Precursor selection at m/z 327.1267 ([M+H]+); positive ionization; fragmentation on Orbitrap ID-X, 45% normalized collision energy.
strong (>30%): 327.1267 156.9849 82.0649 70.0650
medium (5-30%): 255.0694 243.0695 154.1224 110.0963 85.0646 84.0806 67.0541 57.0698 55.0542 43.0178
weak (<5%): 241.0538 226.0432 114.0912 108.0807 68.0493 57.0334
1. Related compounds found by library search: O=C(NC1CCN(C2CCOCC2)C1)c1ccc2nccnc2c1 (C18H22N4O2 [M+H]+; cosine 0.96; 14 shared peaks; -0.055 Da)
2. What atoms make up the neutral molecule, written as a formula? C16H20ClFN2O2
3. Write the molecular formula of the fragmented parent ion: C16H21ClFN2O2+
4. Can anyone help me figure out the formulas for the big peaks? 156.9849 C7H3ClFO+, 82.0649 C5H8N+, 70.0650 C4H8N+
5. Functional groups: amide, tertiary amine, benzene ring, pyrrolidine, aryl fluoride, aryl chloride
6. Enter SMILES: O=C(NC1CCN(C2CCOCC2)C1)c1ccc(F)cc1Cl
7. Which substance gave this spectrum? 2-Chloro-4-fluoro-N-[1-(oxan-4-yl)pyrrolidin-3-yl]benzamide
